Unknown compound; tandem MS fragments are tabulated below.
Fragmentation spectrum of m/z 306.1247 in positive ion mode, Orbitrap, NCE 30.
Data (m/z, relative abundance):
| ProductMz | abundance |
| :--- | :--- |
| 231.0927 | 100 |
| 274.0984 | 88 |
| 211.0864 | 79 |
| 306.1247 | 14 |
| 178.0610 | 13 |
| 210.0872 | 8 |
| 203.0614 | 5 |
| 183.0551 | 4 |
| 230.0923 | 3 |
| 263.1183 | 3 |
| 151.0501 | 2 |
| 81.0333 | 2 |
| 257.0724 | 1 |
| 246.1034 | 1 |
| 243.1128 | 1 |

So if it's [M+H]+, the molecule itself is 306.1247 - 1.0073 = 305.1174 Da.
At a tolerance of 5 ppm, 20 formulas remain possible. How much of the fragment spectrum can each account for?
C15H16FN3O3 -0.5 ppm, 100%
C7H18ClF2N7O2 -1.4 ppm, 93%
C16H20NO3P -2.2 ppm, 62%
C9H17FN7O2P +2.9 ppm, 68%
C8H13F2N9O2 +4.6 ppm, 68%
In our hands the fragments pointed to C15H16FN3O3: -0.5 ppm, RDBE 9.
How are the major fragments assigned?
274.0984 C14H13FN3O2+, loss of methanol (CH4O)
231.0927 C13H12FN2O+, loss of C2H5NO2
211.0864 C13H11N2O+, loss of C2H6FNO2
210.0872 C9H12N3O3+, loss of C6H5F
203.0614 C11H8FN2O+, loss of C4H9NO2
183.0551 C11H7N2O+, loss of C4H10FNO2
178.0610 C8H8N3O2+, loss of C7H9FO
Likely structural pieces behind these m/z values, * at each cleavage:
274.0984 *CCN1CC2=C(C1=O)C(c1ccccc1F)NC(=O)N2
210.0872 *C1NC(=O)NC2=C1C(=O)N(CCOC)C2
203.0614 *CC1=C(*)C(c2ccccc2F)NC(=O)N1
178.0610 *CCN1CC2=C(C1=O)C(*)NC(=O)N2
Annotation: COCCN1CC2=C(C1=O)C(c1ccccc1F)NC(=O)N2, C15H16FN3O3
